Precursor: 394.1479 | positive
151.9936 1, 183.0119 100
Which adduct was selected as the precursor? [M+H]+. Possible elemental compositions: C23H23NO3S (+1.9 ppm), C15H24F5NO3S (+2.3 ppm), C20H22ClF2N3O (-3.4 ppm); 120 CHNOPSFCl formulas within 10 ppm. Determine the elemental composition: C23H23NO3S. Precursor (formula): C23H24NO3S+. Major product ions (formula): 183.0119 C8H7O3S+. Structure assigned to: N-(3,3-diphenylpropyl)-2-methanesulfonylbenzamide. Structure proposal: S(C)(=O)(=O)c1ccccc1C(=O)NCCC(c1ccccc1)c1ccccc1. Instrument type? Bruker timsTOF Pro 2. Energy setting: 40 eV. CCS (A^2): 191.1.
